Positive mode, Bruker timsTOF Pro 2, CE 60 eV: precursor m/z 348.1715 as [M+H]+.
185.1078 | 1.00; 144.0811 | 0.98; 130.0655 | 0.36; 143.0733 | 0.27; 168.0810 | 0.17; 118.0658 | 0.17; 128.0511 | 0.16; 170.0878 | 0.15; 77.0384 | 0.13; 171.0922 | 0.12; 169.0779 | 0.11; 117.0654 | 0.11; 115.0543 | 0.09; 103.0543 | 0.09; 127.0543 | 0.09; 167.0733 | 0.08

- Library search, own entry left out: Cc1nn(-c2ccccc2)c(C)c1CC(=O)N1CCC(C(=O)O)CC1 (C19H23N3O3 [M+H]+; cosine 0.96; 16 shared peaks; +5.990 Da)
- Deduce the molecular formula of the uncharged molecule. C21H21N3O2
- What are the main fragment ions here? 185.1078 C12H13N2+, 144.0811 C10H10N+, 130.0655 C9H8N+
- Loss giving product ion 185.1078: C9H9NO2
- Any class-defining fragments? 77.0384 = phenyl
- Notes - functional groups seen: amide; benzene ring; pyrazole
- In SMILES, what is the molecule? Cc1nn(-c2ccccc2)c(C)c1CC(=O)N1CCOc2ccccc21
- Known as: 1-(3,4-dihydro-2H-1,4-benzoxazin-4-yl)-2-(3,5-dimethyl-1-phenyl-1H-pyrazol-4-yl)ethan-1-one
